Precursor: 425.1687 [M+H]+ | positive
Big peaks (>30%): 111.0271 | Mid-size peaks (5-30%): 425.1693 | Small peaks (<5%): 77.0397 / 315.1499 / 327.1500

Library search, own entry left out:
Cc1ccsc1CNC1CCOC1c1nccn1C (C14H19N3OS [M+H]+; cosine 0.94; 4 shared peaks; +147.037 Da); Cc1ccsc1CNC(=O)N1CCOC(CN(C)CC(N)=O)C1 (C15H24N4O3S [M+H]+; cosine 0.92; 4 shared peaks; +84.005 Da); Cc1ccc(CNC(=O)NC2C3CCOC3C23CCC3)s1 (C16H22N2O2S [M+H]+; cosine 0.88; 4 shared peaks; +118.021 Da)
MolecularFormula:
C19H28N4O3S2
Any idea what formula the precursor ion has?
C19H29N4O3S2+
Report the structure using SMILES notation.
Cc1cc(NC(=O)CN(Cc2ccc(C)s2)C(C)C)n(C2CCS(=O)(=O)C2)n1
Instrument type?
Bruker timsTOF Pro 2
Energy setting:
stepped 20/40/60 eV
Collision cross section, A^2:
200.6
